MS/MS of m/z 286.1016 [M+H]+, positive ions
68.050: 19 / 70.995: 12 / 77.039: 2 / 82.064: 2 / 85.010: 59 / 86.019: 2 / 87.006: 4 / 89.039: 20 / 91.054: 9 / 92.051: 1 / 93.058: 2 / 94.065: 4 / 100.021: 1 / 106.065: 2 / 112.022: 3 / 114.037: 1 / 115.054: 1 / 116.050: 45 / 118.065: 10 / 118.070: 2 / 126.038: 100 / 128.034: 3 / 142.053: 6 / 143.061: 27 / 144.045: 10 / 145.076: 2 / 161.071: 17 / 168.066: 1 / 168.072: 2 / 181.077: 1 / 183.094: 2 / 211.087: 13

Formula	C15H15N3OS
Precursor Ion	C15H16N3OS+
Diagnostic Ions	77.039 = phenyl
Name	3-[(2,4-dimethyl-1,3-thiazol-5-yl)methyl]-8-methyl-3,4-dihydroquinazolin-4-one
Smiles	Cc1nc(C)c(Cn2cnc3c(C)cccc3c2=O)s1
Instrument	Bruker timsTOF Pro 2
Collision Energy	60 eV
Ccs	168.7
